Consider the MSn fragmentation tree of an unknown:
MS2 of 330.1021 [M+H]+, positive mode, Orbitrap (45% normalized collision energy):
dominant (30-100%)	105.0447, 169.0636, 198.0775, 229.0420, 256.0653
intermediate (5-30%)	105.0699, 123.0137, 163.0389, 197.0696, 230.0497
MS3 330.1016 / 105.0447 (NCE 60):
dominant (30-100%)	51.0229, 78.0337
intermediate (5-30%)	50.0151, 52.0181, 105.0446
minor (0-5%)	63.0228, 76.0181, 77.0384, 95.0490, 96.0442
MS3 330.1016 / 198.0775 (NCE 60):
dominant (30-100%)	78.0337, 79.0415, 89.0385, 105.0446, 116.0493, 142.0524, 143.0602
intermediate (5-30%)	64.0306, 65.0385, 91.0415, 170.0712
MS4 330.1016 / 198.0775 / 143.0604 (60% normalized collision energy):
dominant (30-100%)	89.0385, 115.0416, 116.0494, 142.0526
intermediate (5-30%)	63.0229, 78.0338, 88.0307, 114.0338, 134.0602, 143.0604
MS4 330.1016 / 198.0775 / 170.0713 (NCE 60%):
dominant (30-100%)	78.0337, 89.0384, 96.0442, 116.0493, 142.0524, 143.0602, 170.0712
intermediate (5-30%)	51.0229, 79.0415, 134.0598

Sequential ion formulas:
C15H16N5O2S+, minus C5H8O2S gives C10H8N5+, minus CHN3 gives C9H7N2+
C15H16N5O2S+, minus C5H8O2S gives C10H8N5+, minus N2 gives C10H8N3+
Formula	C15H15N5O2S
Smiles	CCOC(=O)C(C)Sc1ccc2nnc(-c3cccnc3)n2n1
